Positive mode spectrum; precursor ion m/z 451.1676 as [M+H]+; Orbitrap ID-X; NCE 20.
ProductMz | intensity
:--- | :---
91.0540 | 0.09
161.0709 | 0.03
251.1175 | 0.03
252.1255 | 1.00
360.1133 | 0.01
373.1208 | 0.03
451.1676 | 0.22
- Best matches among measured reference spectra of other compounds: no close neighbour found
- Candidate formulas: C16H25F3N8S2 (+1.7 ppm), C25H26N2O4S (-2.2 ppm), C18H31N2O7PS (+3.0 ppm), C25H32ClFS2 (-3.3 ppm), C11H26ClF2N10O3P (+4.4 ppm); 127 CHNOPSFCl formulas within 5 ppm
- Neutral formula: C25H26N2O4S
- Precursor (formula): C25H27N2O4S+
- Annotation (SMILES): c1c(C)ccc(OCC)c1S(=O)(=O)Nc1ccc2c(c1)CCC(=O)N2Cc1ccccc1
